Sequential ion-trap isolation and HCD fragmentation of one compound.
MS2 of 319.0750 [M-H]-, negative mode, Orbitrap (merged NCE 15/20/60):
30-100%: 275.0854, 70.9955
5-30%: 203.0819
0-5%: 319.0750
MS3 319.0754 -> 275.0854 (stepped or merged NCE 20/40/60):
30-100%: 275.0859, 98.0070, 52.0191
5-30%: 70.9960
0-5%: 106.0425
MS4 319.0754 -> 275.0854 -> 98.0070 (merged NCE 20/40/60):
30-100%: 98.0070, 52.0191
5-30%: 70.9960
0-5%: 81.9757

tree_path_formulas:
C15H15N2O4S- -(CO2)-> C14H15N2O2S- -(C10H11NO2)-> C4H4NS-
Formula: C15H16N2O4S
Smiles: c1(C(=O)NCc2nc(C)c(C(=O)O)s2)ccc(C)c(OC)c1
